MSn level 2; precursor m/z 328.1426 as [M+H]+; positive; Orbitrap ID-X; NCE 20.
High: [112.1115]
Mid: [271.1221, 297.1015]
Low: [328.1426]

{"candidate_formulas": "C15H22ClN3O3 (+1.1 ppm), C13H21N5O3S (-3.6 ppm), C11H20F3N5OS (+3.8 ppm); 20 CHNOPSFCl formulas within 5 ppm", "formula": "C13H21N5O3S", "fragments": "297.1015 C12H17N4O3S+, 271.1221 C11H19N4O2S+, 112.1115 C7H14N+", "neutral_losses": "CH5N (methylamine) to 297.1015", "groups": "amide; imide; tertiary amine; urea; thioether; piperidine", "smiles": "CNC(=O)NC(=O)CSc1nnc(CN2CCC(C)CC2)o1"}
